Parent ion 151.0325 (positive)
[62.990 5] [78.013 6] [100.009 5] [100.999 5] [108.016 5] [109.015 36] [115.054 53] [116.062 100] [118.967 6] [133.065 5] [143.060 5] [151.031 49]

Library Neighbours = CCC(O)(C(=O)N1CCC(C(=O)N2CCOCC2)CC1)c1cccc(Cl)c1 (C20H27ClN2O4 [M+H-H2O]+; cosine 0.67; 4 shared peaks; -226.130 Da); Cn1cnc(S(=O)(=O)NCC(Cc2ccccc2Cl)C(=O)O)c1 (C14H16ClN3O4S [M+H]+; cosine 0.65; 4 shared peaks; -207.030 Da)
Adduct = [M+H-2H2O]+
Formula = C7H10N2O2S
Smiles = CN(C)C(C(=O)O)c1cscn1
Name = 2-(dimethylamino)-2-(1,3-thiazol-4-yl)acetic acid
Instrument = Orbitrap ID-X
Collision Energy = NCE 30
